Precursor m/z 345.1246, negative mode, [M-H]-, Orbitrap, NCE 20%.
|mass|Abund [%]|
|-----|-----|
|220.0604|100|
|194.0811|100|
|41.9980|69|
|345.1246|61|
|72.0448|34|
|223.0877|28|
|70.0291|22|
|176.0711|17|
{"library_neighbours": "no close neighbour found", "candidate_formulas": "C13H19F5N2O3 (+0.8 ppm), C18H19FN2O4 (-2.9 ppm), C9H21F2N6O4P (-3.2 ppm); 39 CHNOPSFCl formulas within 5 ppm", "formula": "C18H19FN2O4", "fragments": "220.0604 C11H10NO4-; 194.0811 C10H12NO3-; 72.0448 C3H6NO-; 70.0291 C3H4NO-; 41.9980 CNO-", "smiles": "CC(O)(CNC(=O)NCc1ccc(F)cc1)c1ccc2c(c1)OCO2"}
